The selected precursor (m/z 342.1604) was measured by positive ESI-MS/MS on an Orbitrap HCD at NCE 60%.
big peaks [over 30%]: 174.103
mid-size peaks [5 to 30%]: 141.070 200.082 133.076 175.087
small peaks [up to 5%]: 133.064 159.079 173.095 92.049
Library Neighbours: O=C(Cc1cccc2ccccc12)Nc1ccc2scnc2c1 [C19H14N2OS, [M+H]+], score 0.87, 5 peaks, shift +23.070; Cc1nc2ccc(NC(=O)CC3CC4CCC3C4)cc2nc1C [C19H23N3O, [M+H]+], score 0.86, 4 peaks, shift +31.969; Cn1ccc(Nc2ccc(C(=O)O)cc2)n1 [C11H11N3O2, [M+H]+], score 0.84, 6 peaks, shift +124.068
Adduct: [M+H]+
Formula: C22H19N3O
Fragments: 200.082 C11H10N3O+, 174.103 C10H12N3+, 141.070 C11H9+
Rdbe: 15
Smiles: Cc1nc2ccc(NC(=O)Cc3cccc4ccccc34)cc2nc1C
Name: N-(2,3-dimethyl-6-quinoxalinyl)-2-(1-naphthyl)acetamide
